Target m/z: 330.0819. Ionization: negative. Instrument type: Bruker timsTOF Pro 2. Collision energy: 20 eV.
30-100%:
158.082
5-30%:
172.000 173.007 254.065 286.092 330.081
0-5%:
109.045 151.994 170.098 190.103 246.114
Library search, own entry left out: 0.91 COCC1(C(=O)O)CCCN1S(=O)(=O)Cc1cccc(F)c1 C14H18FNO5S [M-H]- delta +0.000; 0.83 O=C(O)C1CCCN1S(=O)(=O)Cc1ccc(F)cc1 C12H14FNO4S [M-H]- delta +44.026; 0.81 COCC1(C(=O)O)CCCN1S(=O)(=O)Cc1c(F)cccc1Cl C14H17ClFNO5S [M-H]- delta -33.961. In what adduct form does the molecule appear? [M-H]-. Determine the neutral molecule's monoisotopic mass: 331.0890. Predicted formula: C14H18FNO5S. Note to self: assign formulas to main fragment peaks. 173.007 C7H6FO2S-, 172.000 C7H5FO2S-, 158.082 C7H12NO3-. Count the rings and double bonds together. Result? 6. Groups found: carboxylic acid; methoxy; sulfonamide; benzene ring; pyrrolidine; aryl fluoride. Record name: 1-[(2-fluorophenyl)methanesulfonyl]-2-(methoxymethyl)pyrrolidine-2-carboxylic acid. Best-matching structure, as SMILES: COCC1(C(=O)O)CCCN1S(=O)(=O)Cc1ccccc1F.
